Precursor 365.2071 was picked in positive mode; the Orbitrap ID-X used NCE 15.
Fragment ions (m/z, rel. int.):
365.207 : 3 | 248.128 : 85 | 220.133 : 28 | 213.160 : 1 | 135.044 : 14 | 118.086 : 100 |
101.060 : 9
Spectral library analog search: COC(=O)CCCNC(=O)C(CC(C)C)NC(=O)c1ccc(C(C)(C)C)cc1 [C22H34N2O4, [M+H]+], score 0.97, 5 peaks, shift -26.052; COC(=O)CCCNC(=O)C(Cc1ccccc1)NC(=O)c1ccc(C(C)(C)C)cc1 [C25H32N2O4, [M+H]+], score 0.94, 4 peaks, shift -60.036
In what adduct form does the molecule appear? [M+H]+
Computed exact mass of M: 364.1998
Best-fit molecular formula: C19H28N2O5
Write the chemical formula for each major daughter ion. 248.128 C14H18NO3+; 220.133 C13H18NO2+; 118.086 C5H12NO2+
What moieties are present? ester; amide; methoxy; benzene ring
Assigned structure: COC(=O)CCCNC(=O)C(CC(C)C)NC(=O)c1ccc(OC)cc1
